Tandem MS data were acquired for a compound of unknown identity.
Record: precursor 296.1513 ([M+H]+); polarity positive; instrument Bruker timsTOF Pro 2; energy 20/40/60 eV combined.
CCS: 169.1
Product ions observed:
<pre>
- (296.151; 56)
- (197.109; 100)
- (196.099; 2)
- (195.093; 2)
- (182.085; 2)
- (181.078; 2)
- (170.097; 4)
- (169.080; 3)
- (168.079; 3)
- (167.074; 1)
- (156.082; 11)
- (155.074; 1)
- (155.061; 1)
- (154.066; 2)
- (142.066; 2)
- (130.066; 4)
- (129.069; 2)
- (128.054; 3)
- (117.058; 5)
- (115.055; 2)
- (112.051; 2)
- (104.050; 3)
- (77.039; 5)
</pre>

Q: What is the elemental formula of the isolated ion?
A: C16H18N5O+
Q: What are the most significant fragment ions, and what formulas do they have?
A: 197.109 C13H13N2+; 77.039 C6H5+
Q: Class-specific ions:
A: 77.039 = phenyl
Q: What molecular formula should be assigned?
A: C16H17N5O
Q: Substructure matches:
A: benzene ring, pyrazole
Q: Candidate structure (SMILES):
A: Cn1cnn(Cc2nn(-c3ccccc3)c3c2CCC3)c1=O
